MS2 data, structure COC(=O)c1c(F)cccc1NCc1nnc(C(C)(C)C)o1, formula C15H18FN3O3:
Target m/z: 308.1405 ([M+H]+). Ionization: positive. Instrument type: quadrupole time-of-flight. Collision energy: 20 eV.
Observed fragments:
127.0869 46
150.0354 360
182.0616 351
248.1198 999
276.1149 48
308.1399 39
CCS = 171.4
